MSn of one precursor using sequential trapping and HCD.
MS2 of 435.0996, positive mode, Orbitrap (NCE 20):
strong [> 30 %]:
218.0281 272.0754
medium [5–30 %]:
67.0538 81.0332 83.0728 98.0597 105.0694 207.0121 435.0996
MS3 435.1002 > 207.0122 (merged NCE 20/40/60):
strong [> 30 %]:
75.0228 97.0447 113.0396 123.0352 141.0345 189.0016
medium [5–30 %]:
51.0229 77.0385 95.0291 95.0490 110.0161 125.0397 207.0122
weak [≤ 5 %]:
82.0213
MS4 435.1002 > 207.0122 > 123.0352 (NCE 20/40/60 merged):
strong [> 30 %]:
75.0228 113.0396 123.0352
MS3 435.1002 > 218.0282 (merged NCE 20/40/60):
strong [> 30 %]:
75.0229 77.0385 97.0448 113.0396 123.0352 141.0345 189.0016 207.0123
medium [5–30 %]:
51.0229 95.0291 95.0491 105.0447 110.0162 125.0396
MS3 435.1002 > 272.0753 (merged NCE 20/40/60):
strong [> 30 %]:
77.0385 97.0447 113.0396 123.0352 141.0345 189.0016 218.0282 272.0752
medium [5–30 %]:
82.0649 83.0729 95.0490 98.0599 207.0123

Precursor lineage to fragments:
C18H19F4N2O4S+ -(C10H10F3NO)-> C8H9FNO3S+
C18H19F4N2O4S+ -(C6H4F3NO)-> C12H15FNO3S+
Which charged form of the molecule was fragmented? [M+H]+. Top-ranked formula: C18H18F4N2O4S. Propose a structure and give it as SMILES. COc1ccc(F)cc1S(=O)(=O)N1CCC(COc2cccc(C(F)(F)F)n2)C1.
